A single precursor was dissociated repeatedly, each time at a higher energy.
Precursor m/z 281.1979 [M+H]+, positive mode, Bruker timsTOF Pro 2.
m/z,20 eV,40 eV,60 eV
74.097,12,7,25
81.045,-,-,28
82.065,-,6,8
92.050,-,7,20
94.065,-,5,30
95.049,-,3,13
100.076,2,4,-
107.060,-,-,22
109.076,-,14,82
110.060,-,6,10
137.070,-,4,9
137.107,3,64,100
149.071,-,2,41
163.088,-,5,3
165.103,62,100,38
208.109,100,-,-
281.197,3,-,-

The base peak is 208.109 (C10H14N3O2+) when the collision energy is low and 137.107 (C8H13N2+) when it is high.
Fragment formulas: 208.109 C10H14N3O2+, 165.103 C9H13N2O+, 149.071 C8H9N2O+, 137.107 C8H13N2+, 109.076 C6H9N2+, 107.060 C6H7N2+, 81.045 C4H5N2+, 74.097 C4H12N+. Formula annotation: C14H24N4O2. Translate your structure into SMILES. CCc1n[nH]c(=O)c(CNC(=O)N(CC)CC)c1CC. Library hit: 1-[(5,6-diethyl-3-oxo-2,3-dihydropyridazin-4-yl)methyl]-3,3-diethylurea.
